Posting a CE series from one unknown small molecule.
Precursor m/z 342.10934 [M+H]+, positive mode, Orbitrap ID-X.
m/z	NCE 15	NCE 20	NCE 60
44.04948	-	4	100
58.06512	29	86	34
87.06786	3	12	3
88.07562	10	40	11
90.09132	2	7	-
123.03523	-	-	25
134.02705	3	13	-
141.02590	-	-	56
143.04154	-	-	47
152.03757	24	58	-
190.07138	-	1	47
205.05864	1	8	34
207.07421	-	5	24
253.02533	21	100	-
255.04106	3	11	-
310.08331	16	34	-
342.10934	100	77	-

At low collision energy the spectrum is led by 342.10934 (C12H19F3N3O3S+); at high energy, 44.04948 (C2H6N+) takes over.
FRAGMENTS	310.08331 C11H15F3N3O2S+; 255.04106 C8H10F3N2O2S+; 253.02533 C8H8F3N2O2S+; 152.03757 C4H10NO3S+; 143.04154 C6H5F2N2+; 141.02590 C6H3F2N2+; 134.02705 C4H8NO2S+; 88.07562 C4H10NO+
FORMULA	C12H18F3N3O3S
SMILES	CCNc1ncc(S(=O)(=O)N(C)CCOC)cc1C(F)(F)F
